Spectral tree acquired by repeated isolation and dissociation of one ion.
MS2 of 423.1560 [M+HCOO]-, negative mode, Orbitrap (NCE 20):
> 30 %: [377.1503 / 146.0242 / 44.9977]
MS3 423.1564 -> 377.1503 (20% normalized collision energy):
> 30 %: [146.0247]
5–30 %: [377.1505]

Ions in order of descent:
C23H23N2O6- -(CH2O2)-> C22H21N2O4-
{"formula": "C22H22N2O4", "smiles": "CC(C)(C(=O)NCc1cccc2c1CCOC2)N1C(=O)c2ccccc2C1=O"}
